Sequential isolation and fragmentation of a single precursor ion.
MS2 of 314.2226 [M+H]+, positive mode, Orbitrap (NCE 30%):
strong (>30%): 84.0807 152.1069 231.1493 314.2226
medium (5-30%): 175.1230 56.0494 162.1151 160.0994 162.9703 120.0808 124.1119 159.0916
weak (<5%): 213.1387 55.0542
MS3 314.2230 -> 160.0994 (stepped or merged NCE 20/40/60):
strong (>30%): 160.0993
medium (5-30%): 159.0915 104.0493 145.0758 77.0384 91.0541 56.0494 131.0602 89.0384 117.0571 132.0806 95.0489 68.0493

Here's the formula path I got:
C19H28N3O+ -(C9H16NO)-> C10H12N2+
{"formula": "C19H27N3O", "smiles": "C(#CCN1CCN(c2ccccc2)CC1)COC1CCNCC1"}
